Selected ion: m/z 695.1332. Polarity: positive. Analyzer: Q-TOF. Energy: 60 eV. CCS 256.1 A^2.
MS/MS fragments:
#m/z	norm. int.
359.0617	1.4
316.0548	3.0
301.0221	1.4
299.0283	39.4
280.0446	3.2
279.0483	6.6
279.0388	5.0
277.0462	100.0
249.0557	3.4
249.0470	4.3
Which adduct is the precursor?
[2M+Na]+
Mass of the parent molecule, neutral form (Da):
336.0715
Empirical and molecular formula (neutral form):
C14H16N4O2S2
The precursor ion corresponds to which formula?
C28H32N8NaO4S4+
For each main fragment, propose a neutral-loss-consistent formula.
316.0548 C13H15N3NaOS2+; 299.0283 C13H12N2NaOS2+
Connectivity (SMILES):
CC(Sc1ncnc2sc3c(c12)CCCC3)C(=O)NC(N)=O
